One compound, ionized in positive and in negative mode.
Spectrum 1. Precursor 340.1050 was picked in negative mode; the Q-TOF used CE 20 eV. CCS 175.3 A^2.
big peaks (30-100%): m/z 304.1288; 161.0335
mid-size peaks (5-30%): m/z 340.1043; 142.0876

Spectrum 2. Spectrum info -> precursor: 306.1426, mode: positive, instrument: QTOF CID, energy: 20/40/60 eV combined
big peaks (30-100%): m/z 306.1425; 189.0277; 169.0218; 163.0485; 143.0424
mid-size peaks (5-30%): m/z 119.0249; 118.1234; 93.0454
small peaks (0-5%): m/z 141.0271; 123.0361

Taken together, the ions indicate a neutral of 305.1356 from 340.1050 as [M+Cl]-, 305.1353 from 306.1426 as [M+H]+.
1. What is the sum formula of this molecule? C13H18F3N3O2
2. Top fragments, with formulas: from the [M+Cl]- precursor, 304.1288 C13H17F3N3O2-; 161.0335 C6H4F3N2-; 142.0876 C7H12NO2-
3. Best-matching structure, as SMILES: CC(C)(C)C(CO)NC(=O)Nc1ccc(C(F)(F)F)nc1
